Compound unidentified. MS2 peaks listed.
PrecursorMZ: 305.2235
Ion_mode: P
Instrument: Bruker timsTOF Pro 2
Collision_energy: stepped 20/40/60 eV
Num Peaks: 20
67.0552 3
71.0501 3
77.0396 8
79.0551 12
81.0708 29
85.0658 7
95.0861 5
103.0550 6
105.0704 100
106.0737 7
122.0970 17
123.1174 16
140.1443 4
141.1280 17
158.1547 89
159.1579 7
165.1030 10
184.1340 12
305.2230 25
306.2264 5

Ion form [M+H]+; neutral M computed as 305.2235 - 1.0073 = 304.2162.
10 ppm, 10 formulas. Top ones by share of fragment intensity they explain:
C15H29FN2O3 0.0 ppm, 40%
C18H28N2O2 +3.8 ppm, 77%
C15H32N2O2S -7.3 ppm, 40%
C11H25FN8O +8.8 ppm, 42%
Since C18H28N2O2 explains more fragment intensity than any rival, it was chosen (+3.8 ppm, RDBE 6).
MS2 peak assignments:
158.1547 C9H20NO+, loss of C9H9NO
141.1280 C9H17O+, loss of C9H12N2O
122.0970 C8H12N+, loss of C10H17NO2
105.0704 C8H9+, loss of C10H20N2O2
81.0708 C6H9+, loss of C12H20N2O2
Interpreted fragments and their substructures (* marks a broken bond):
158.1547 *NCC1CCCOC1C(C)C
141.1280 *CC1CCCOC1C(C)C
122.0970 *NCc1ccccc1C
105.0704 *Cc1ccccc1C
Everything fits 1-[(2-methylphenyl)methyl]-3-{[2-(propan-2-yl)oxan-3-yl]methyl}urea, C18H28N2O2, SMILES Cc1ccccc1CNC(=O)NCC1CCCOC1C(C)C.
